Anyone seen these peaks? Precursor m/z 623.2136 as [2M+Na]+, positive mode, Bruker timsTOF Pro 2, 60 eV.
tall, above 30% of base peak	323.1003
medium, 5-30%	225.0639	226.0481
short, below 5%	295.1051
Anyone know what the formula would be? C16H16N2O4
Fragment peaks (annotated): 323.1003 C16H16N2NaO4+; 225.0639 C11H10N2NaO2+
Report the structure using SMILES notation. COc1nc(C(=O)NCC2(C(=O)O)CC2)cc2ccccc12
